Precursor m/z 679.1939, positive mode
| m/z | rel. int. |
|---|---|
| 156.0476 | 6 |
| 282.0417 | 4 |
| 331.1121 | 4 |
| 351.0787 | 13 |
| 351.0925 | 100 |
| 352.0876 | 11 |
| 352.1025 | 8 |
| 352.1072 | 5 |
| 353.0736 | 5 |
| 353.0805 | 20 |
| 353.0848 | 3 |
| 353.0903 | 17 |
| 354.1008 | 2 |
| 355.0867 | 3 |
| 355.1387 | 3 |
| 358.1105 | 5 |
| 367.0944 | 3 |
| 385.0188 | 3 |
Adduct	[2M+Na]+
Formula	C15H21ClN2O2S
Smiles	O=C(NCCCc1ccc(Cl)cc1)NCC1(O)CCSC1
Instrument	Bruker timsTOF Pro 2
Collision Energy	60 eV
Ccs	246.8
